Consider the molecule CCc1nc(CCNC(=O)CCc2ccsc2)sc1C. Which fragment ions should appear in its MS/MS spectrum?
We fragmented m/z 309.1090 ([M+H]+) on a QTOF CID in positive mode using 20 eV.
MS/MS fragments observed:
[154.069, 100] [C8H12NS+] [156.066, 5] [171.096, 7] [C8H15N2S+] [291.099, 2] [C15H19N2S2+] [309.110, 66] [C15H21N2OS2+]
CCS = 167.0
